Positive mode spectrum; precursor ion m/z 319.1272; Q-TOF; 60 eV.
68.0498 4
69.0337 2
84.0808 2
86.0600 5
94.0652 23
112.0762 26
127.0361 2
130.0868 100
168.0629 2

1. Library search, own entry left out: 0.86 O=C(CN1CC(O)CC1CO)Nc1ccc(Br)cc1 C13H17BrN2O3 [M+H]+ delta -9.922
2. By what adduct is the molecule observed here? [M+H]+
3. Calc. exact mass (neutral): 318.1191
4. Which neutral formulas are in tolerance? C15H21F2O3P (+0.9 ppm), C14H17F3N2O3 (+2.5 ppm), C12H19F5N2S (+3.2 ppm), C12H17ClF2N6 (+8.8 ppm); 55 CHNOPSFCl formulas within 10 ppm
5. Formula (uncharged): C14H17F3N2O3
6. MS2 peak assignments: 130.0868 C6H12NO2+, 112.0762 C6H10NO+, 94.0652 C6H8N+, 86.0600 C4H8NO+, 68.0498 C4H6N+
7. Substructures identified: amide; alcohol; tertiary amine; benzene ring; pyrrolidine; trifluoromethyl
8. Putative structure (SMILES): CC(C(=O)Nc1ccccc1C(F)(F)F)N1CC(O)C(O)C1
9. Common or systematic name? 2-[(3R,4S)-3,4-dihydroxypyrrolidin-1-yl]-N-[2-(trifluoromethyl)phenyl]propanamide
